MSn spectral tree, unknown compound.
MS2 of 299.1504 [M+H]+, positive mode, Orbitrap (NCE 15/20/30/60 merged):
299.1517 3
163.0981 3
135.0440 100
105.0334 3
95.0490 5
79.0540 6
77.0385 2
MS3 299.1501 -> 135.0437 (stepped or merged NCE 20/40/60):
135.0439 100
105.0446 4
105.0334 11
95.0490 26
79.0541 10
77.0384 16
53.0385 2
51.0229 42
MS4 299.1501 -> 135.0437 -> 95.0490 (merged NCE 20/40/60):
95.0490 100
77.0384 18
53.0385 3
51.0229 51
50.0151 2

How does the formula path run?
C16H19N4O2+ -(C8H12N4)-> C8H7O2+ -(C2O)-> C6H7O+
1. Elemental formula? C16H18N4O2
2. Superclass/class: Piperazines
3. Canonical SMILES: c1cnc(N2CCN(Cc3ccc4c(c3)OCO4)CC2)nc1
4. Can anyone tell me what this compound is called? piribedil
